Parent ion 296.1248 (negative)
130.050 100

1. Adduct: [M-H]-
2. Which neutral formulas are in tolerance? C13H19N3O5 (-1.3 ppm), C10H20FN3O6 (-5.2 ppm), C11H24FN3OS2 (-8.1 ppm); 26 CHNOPSFCl formulas within 10 ppm
3. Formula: C13H19N3O5
4. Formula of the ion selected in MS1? C13H18N3O5-
5. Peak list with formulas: 130.050 C5H8NO3-
6. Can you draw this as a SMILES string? CC(C)(C)c1cc(NC(=O)N2CCOC(C(=O)O)C2)no1
7. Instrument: Bruker timsTOF Pro 2
8. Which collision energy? 20 eV
9. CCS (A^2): 259.8
